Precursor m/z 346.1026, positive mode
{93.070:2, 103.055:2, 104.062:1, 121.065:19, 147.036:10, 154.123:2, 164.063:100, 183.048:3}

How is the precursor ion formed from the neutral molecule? [M+H]+
What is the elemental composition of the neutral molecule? C17H16FN3O2S
Major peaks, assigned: 164.063 C8H7FN3+, 147.036 C8H4FN2+
Putative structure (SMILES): CC(Nc1ncnc2c(F)cccc12)c1ccc(S(C)(=O)=O)cc1
Instrument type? Bruker timsTOF Pro 2
CE: 40 eV
CCS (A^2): 186.7
